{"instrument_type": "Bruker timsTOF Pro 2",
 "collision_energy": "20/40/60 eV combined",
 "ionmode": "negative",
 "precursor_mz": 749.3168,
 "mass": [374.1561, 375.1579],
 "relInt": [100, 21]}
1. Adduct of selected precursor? [2M-H]-
2. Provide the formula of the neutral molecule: C19H25N3O3S
3. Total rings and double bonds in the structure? 9
4. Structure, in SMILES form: Cn1cc(S(N)(=O)=O)cc1C(=O)N1CCC(CCc2ccccc2)CC1
5. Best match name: 1-methyl-5-[4-(2-phenylethyl)piperidine-1-carbonyl]-1H-pyrrole-3-sulfonamide
